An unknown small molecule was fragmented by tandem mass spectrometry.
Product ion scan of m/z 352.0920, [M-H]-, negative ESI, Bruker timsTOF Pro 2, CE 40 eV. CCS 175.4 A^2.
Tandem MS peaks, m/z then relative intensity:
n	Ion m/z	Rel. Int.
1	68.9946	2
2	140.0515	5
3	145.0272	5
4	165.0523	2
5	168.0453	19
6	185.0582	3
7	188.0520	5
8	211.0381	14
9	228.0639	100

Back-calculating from [M-H]-, 352.0920 + 1.0073 yields a neutral mass of 353.0993 Da.
Within 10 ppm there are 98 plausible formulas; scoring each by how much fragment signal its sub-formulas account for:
C11H12FN9O4 -1.0 ppm, 99%
C16H14F3N3O3 +1.6 ppm, 100%
C14H11N9O3 +2.2 ppm, 99%
C12H16N7O4P -2.4 ppm, 99%
C10H16FN5O8 +2.8 ppm, 99%
Fragment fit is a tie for C16H14F3N3O3 and C14H11N9O3. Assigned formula C16H14F3N3O3 (+1.6 ppm, RDBE 10).
Fragment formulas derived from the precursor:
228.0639 C11H9F3NO-, loss of C5H4N2O2
211.0381 C11H6F3O-, loss of C5H7N3O2
188.0520 C11H7FNO-, loss of C5H6F2N2O2
145.0272 C7H4F3-, loss of C9H9N3O3
Structural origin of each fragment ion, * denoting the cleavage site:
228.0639 *NC(=O)C1CC1c1ccccc1C(F)(F)F
211.0381 *C(=O)C1CC1c1ccccc1C(F)(F)F
145.0272 *c1ccccc1C(F)(F)F
The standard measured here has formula C16H14F3N3O3 and structure O=C(O)Cn1ccc(NC(=O)C2CC2c2ccccc2C(F)(F)F)n1.
